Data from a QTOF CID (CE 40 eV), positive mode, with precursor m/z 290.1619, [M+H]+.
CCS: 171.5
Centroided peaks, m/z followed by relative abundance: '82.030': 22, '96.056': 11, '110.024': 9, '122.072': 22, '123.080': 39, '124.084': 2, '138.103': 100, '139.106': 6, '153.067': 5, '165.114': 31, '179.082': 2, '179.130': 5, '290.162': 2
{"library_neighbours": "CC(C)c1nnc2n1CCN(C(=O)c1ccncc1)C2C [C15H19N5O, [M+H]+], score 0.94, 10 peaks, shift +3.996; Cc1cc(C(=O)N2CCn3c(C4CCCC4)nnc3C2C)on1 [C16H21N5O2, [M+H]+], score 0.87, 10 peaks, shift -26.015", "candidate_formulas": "C11H20FN5O3 (-1.4 ppm), C14H19N5O2 (+2.6 ppm), C9H20ClN9 (+5.5 ppm), C13H23NO6 (+7.2 ppm); 13 CHNOPSFCl formulas within 10 ppm", "formula": "C14H19N5O2", "smiles": "Cc1cc(C(=O)N2CCn3c(C(C)C)nnc3C2C)on1"}
